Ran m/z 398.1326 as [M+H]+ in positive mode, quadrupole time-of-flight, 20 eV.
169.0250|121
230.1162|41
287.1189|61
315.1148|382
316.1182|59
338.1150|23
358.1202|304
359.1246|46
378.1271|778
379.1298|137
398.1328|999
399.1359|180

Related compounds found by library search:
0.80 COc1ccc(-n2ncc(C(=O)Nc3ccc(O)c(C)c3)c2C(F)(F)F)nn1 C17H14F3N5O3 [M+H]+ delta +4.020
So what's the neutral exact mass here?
397.1249
Possible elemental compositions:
C11H18F3N9O2S (-0.8 ppm), C18H18F3N3O4 (+1.0 ppm), C11H23F4N5O2S2 (+6.0 ppm); 148 CHNOPSFCl formulas within 10 ppm
Q: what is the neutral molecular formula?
C18H18F3N3O4
Precursor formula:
C18H19F3N3O4+
Note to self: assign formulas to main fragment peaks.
378.1271 C18H18F2N3O4+, 358.1202 C18H17FN3O4+, 230.1162 C12H15F3N+, 169.0250 C6H5N2O4+
Annotated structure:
COc1c(C(=O)N2CCCC(c3cccc(C(F)(F)F)c3)C2)[nH]c(=O)[nH]c1=O
